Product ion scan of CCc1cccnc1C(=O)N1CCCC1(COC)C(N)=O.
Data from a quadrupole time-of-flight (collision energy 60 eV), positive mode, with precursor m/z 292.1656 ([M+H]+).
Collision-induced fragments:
strong (>30%): 78.034 [C5H4N+] 106.065 [C7H8N+]
medium (5-30%): 77.039 [C6H5+] 79.054 [C6H7+]
weak (<5%): 80.049 [C5H6N+]
